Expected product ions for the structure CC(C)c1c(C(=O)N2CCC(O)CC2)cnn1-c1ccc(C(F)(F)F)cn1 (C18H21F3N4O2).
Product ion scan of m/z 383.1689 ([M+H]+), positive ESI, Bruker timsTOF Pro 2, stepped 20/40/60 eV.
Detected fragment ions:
* Mz:146.022 ab:90 annotation:C6H3F3N+
* Mz:213.064 ab:37
* Mz:254.091 ab:116 annotation:C12H11F3N3+
* Mz:264.075 ab:45 annotation:C13H9F3N3+
* Mz:282.086 ab:999 annotation:C13H11F3N3O+
* Mz:383.170 ab:860 annotation:C18H22F3N4O2+
